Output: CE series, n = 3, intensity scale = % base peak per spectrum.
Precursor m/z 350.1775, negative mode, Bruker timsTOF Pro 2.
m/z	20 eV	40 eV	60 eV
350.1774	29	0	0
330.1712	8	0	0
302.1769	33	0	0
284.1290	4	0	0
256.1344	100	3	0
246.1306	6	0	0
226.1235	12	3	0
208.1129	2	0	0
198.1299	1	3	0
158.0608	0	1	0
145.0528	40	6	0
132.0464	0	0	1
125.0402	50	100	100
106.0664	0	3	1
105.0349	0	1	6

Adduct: [M-H]-
Fragments: 256.1344 C16H18NO2-, 226.1235 C15H16NO-
Formula: C19H26FNO4
Smiles: CCOC1CC(NC(=O)COc2cc(C)ccc2F)C12CCOCC2
